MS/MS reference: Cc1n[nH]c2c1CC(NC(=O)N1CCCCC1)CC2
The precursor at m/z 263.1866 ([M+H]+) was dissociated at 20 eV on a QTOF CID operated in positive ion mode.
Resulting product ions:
[[112.077 100] [263.187 71] [178.098 25] [135.093 24] [86.098 14]]
